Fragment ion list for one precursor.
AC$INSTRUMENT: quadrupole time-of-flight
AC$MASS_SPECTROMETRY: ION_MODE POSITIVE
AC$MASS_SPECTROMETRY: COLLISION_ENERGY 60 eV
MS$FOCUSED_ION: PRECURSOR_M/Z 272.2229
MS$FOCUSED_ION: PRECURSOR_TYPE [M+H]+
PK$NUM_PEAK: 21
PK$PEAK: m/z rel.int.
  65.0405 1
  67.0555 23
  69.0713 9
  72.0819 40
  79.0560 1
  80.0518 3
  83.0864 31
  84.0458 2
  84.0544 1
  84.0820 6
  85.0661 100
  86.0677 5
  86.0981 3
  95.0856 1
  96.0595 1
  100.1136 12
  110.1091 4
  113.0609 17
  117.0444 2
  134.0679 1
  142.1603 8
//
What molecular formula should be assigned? C15H29NO3
Functional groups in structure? amide; alcohol
Best-matching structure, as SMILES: CC(C)C(CO)C(NC(=O)C1CCCOC1)C(C)C
